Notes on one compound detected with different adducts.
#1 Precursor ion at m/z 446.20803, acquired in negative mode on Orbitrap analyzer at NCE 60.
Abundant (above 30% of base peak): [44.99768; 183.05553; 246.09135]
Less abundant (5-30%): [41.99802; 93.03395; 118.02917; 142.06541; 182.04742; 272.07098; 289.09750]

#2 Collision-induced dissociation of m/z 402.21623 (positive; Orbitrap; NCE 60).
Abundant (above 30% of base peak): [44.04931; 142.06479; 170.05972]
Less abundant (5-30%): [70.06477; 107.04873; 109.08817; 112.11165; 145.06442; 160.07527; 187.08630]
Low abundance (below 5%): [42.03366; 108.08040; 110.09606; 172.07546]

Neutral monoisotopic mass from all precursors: 401.2098 from 446.20803 as [M+HCOO]-, 401.2090 from 402.21623 as [M+H]+.
{"formula": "C25H27N3O2", "fragments": "from the [M+H]+ precursor, 170.05972 C11H8NO+; 142.06479 C10H8N+; 112.11165 C7H14N+; 70.06477 C4H8N+; 44.04931 C2H6N+", "smiles": "Cc1nc2ccccc2cc1C(=O)NC1CC2(CCN(C)CC2)Oc2ccccc21"}
